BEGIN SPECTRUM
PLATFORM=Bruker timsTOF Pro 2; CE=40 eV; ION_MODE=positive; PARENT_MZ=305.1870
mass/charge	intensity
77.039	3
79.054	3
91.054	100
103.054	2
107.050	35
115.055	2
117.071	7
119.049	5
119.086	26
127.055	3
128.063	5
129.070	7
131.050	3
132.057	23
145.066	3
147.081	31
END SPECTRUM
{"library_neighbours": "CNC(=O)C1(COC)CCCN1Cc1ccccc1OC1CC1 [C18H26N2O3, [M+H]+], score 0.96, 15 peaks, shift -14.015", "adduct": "[M+H]+", "neutral_mass": "304.1787", "formula": "C17H24N2O3", "fragments": "147.081 C10H11O+, 107.050 C7H7O+, 91.054 C7H7+", "groups": "amide, alcohol, tertiary amine, benzene ring, piperidine", "smiles": "NC(=O)CC1(O)CCCN(Cc2ccccc2OC2CC2)C1"}
